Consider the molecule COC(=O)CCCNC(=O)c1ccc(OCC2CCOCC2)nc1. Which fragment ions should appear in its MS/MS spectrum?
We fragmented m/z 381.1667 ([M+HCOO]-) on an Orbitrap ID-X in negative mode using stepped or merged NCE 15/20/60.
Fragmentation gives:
mz = [44.9976, 61.9877, 303.1340, 335.1603, 94.0294];
intensity = [100, 49, 10, 4, 4];
